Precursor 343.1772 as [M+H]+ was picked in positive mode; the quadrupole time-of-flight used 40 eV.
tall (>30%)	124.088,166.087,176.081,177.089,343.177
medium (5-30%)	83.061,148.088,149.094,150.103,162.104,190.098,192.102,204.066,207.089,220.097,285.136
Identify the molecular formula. C18H22N4O3
Notes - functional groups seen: lactam, methoxy, aniline nitrogen, benzene ring, pyrimidine
Structural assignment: COc1cc(OC)cc(N2CCC(N(C)c3ccnc(C)n3)C2=O)c1
Compound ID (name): 1-(3,5-dimethoxyphenyl)-3-[methyl(2-methylpyrimidin-4-yl)amino]pyrrolidin-2-one
